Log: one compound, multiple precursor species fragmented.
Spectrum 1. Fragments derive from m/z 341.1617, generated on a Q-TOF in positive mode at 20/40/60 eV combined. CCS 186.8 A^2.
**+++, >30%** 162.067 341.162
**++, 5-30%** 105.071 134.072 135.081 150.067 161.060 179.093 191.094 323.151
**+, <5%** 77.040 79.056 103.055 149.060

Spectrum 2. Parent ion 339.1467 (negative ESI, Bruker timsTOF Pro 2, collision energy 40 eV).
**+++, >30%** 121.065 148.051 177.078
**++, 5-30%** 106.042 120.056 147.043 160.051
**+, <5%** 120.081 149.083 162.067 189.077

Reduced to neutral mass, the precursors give 340.1544 from 341.1617 as [M+H]+, 340.1540 from 339.1467 as [M-H]-.
1. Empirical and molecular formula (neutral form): C18H20N4O3
2. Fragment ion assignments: from the [M+H]+ precursor, 323.151 C18H19N4O2+; 191.094 C9H11N4O+; 162.067 C8H8N3O+; 161.060 C10H9O2+; 134.072 C7H8N3+
3. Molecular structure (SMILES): CCc1ccccc1OCC(=O)NCCc1nnc(-c2ccco2)[nH]1
